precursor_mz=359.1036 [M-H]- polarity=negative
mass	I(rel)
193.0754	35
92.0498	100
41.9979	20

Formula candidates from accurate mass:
C21H16N2O4 (-0.4 ppm), C12H18FN6O4P (-0.7 ppm), C17H20F3O3P (+1.8 ppm), C12H25ClN2O6S (-3.6 ppm), C10H18F2N4O8 (+4.5 ppm); 59 CHNOPSFCl formulas within 5 ppm
Which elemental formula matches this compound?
C21H16N2O4
Canonical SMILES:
O=C(Nc1ccccc1)c1ccccc1NC(=O)c1ccccc1C(=O)O
Which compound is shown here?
2-{[2-(anilinocarbonyl)anilino]carbonyl}benzoic acid
MS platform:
Orbitrap ID-X
Energy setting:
60% (normalized)
